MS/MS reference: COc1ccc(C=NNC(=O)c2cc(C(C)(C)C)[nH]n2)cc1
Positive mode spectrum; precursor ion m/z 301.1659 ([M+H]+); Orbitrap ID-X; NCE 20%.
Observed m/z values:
{301.1653 / 100% "C16H21N4O2+", 169.0968 / 43%, 151.0862 / 28% "C8H11N2O+", 134.0597 / 10% "C8H8NO+", 168.1128 / 5% "C8H14N3O+", 150.1022 / 3% "C8H12N3+"}
